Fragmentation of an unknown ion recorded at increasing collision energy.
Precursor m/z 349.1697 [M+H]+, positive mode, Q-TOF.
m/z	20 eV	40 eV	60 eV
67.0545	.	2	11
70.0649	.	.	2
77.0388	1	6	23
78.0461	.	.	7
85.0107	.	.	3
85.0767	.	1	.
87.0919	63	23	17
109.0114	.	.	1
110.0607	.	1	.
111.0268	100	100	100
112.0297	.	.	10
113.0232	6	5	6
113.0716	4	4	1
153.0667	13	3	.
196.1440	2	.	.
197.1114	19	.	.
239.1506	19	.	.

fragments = 239.1506 C11H19N4O2+, 197.1114 C10H17N2S+, 153.0667 C7H9N2O2+, 111.0268 C6H7S+, 87.0919 C4H11N2+, 67.0545 C5H7+
formula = C17H24N4O2S
smiles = CCc1noc(C)c1NC(=O)N1CCN(C(C)c2ccsc2)CC1
